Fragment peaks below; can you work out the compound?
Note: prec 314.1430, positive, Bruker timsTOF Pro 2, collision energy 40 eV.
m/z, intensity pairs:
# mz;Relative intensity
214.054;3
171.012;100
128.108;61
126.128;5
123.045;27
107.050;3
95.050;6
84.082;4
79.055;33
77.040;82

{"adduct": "[M+H]+", "formula": "C15H23NO4S", "smiles": "COc1ccccc1S(=O)(=O)N1CCCOC(C(C)C)C1"}
